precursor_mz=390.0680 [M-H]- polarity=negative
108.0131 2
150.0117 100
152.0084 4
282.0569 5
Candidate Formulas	C18H18ClN3O3S (-1.2 ppm), C15H12F2N7O2P (-1.4 ppm), C10H20Cl2FN7O2S (-1.9 ppm), C18H16Cl2FN5 (-3.6 ppm); 173 CHNOPSFCl formulas within 10 ppm
Formula	C18H18ClN3O3S
Fragments	150.0117 C8H5ClN-
Smiles	CN(C)S(=O)(=O)c1cccc(CNC(=O)c2[nH]c3ccccc3c2Cl)c1
Instrument	Bruker timsTOF Pro 2
Collision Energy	40 eV
Ccs	183.4
